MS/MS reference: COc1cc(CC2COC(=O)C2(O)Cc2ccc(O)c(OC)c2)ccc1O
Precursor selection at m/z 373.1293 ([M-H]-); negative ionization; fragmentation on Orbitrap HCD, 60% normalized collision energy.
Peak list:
strong (>30%): 179.070 [C10H11O3-] 164.047 [C9H8O3-] 163.039 [C9H7O3-] 122.037 [C7H6O2-] 99.008 [C4H3O3-]
medium (5-30%): 177.055 [C10H9O3-] 148.052 [C9H8O2-] 147.044 [C9H7O2-] 136.052 [C8H8O2-] 135.044 [C8H7O2-] 123.044 [C7H7O2-] 121.029 [C7H5O2-] 109.029 [C6H5O2-] 108.021 [C6H4O2-] 71.013 [C3H3O2-] 55.018 [C3H3O-]
